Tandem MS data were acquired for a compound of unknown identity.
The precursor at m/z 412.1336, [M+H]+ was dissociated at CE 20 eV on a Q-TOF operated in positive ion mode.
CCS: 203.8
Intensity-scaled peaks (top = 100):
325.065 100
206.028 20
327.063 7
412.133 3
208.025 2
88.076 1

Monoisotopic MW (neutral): 411.1253. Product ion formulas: 325.065 C17H13N2O3S+; 206.028 C10H8NO2S+. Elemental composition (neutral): C21H21N3O4S. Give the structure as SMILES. Cc1ccc(-c2nc(C)c(C(=O)Nc3ccccc3C(=O)N3CCOCC3)s2)o1.
